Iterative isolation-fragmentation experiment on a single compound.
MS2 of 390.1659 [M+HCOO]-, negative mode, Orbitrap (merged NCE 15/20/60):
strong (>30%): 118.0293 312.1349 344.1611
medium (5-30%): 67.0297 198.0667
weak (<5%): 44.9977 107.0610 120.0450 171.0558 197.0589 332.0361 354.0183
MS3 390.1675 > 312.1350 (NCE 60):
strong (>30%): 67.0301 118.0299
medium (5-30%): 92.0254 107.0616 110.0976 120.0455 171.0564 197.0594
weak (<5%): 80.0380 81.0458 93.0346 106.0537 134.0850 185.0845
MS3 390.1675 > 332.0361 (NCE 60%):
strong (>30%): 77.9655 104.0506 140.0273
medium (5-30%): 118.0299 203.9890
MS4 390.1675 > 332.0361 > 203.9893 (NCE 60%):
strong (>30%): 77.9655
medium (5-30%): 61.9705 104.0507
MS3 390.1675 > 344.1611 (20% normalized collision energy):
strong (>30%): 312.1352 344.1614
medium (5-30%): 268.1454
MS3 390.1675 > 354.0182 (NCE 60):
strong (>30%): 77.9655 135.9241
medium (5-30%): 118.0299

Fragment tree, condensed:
C19H24N3O6- -(C2H6O3)-> C17H18N3O3-
C19H24N3O6- -(CH2O2)-> C18H22N3O4-
C19H24N3O6- -(H20O)-> C19H4N3O5-
FORMULA	C18H23N3O4
SMILES	CCC(CC)n1nccc1C(=O)NC(C(=O)OC)c1cccc(O)c1
